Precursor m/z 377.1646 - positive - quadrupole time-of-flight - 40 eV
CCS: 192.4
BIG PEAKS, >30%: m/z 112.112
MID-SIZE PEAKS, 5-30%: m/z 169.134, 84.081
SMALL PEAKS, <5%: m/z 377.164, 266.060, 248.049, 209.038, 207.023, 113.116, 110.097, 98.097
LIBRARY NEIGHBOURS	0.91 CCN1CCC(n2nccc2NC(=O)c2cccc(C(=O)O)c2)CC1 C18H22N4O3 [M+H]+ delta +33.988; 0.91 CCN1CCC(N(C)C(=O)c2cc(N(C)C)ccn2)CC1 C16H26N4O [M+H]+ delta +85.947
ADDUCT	[M+H]+
FORMULA	C18H24N4O3S
PRECURSOR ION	C18H25N4O3S+
FRAGMENTS	169.134 C9H17N2O+; 112.112 C7H14N+; 84.081 C5H10N+
SMILES	CCN1CCCC1CN(C)C(=O)c1nccc2c(S(N)(=O)=O)cccc12
